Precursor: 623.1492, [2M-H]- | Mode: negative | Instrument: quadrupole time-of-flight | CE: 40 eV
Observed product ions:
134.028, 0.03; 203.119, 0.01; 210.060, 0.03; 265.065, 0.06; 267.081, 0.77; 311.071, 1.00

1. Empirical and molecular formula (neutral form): C13H16N2O5S
2. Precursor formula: C26H31N4O10S2-
3. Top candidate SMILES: O=C(O)CNC(=O)c1cccc(S(=O)(=O)NCC2CC2)c1
